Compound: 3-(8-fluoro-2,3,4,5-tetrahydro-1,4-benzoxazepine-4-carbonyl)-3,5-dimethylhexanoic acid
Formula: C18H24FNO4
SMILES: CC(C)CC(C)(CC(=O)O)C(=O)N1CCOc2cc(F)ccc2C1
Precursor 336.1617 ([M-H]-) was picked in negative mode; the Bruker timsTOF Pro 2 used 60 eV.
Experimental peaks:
# Mass|RelativeIntensity
125.0978|100
124.0326|88
151.0764|62
168.1395|46
108.0220|36
141.1282|27
136.0400|27
137.0475|21
Collision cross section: 178.9
